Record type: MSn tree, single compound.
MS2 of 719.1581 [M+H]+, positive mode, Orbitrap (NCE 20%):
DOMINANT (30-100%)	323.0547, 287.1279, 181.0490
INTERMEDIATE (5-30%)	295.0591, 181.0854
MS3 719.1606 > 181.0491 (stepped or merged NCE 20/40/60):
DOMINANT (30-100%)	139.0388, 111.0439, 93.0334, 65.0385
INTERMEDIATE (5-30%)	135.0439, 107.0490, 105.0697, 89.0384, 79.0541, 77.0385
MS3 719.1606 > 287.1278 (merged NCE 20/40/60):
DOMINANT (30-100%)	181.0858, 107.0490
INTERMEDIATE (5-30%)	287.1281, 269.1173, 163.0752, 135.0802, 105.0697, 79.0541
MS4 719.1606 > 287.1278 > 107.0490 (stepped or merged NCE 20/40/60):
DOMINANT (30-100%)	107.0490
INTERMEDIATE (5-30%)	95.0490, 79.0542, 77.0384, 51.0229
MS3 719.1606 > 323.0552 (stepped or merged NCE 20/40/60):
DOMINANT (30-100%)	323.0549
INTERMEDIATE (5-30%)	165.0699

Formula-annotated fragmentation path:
C36H31O16+ -(C27H22O12)-> C9H9O4+
C36H31O16+ -(C18H20O10)-> C18H11O6+
{"formula": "C36H30O16", "class": "Phenylpropanoids and polyketides > 2-arylbenzofuran flavonoids", "np_class": "Shikimates and Phenylpropanoids / Lignans / Neolignans", "name": "Salvianolic acid B", "smiles": "O=C(C=Cc1ccc(O)c2c1C(C(=O)OC(Cc1ccc(O)c(O)c1)C(=O)O)C(c1ccc(O)c(O)c1)O2)OC(Cc1ccc(O)c(O)c1)C(=O)O"}
